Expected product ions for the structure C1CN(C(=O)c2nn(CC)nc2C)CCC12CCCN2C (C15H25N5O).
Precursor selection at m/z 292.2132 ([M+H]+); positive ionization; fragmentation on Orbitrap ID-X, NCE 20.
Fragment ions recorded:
big peaks (above 30% of base peak): [292.213 [C15H26N5O+]]
mid-size peaks (5-30%): [138.128 [C9H16N+]	167.093 [C7H11N4O+]]
small peaks (below 5%): [138.066 [C6H8N3O+]	249.171 [C13H21N4O+]	261.171 [C14H21N4O+]]
